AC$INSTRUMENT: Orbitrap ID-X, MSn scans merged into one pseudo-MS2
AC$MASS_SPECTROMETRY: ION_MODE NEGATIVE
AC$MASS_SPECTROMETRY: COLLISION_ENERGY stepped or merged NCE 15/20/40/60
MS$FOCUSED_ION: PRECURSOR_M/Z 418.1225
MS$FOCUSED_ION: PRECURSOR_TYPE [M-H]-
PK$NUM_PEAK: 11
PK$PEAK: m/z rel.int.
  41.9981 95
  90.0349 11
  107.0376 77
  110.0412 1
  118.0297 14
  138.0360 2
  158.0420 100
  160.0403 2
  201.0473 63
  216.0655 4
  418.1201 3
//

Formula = C20H19F2N3O5
Diagnostic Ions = 41.9981 = cyanate
Smiles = O=C(Nc1ccc(OC(F)F)cc1)NC1CC(=O)N(c2ccc3c(c2)OCCO3)C1
